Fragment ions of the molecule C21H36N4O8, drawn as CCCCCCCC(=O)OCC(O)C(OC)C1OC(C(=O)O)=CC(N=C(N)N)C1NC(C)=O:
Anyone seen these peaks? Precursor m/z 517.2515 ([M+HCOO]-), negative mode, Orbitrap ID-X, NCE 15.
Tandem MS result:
Mz:471.2445, relInt:100, assignment:C21H35N4O8-
Mz:327.1299, relInt:39
Mz:143.1074, relInt:20, assignment:C8H15O2-
Mz:235.0829, relInt:15
Mz:345.1405, relInt:7, assignment:C13H21N4O7-
Mz:453.2345, relInt:7, assignment:C21H33N4O7-
Mz:421.2084, relInt:6
Mz:309.1195, relInt:5
Mz:277.0933, relInt:4
Mz:283.1405, relInt:3
Mz:301.1504, relInt:3
Mz:412.2068, relInt:3
Mz:138.0306, relInt:2, assignment:C5H4N3O2-
Mz:191.0932, relInt:2, assignment:C9H11N4O-
